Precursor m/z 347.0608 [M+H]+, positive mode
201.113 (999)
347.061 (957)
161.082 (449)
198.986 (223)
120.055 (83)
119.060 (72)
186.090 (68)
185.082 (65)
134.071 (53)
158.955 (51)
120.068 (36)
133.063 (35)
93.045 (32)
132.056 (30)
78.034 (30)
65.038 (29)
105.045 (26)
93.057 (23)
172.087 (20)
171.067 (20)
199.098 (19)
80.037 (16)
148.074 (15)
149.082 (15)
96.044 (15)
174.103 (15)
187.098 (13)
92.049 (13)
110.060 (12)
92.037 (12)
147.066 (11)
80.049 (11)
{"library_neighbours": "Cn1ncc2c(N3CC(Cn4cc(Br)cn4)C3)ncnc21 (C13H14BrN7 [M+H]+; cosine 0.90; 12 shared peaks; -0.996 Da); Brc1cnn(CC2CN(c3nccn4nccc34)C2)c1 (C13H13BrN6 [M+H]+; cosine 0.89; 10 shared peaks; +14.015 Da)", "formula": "C14H15BrN6", "fragments": "201.113 C11H13N4+, 198.986 C7H8BrN2+, 161.082 C8H9N4+", "smiles": "c1(N2CC(Cn3cc(Br)cn3)C2)nc2cccnc2n1C", "instrument": "Orbitrap ID-X, MSn scans merged into one pseudo-MS2", "collision_energy": "merged NCE 20/40/45/60"}
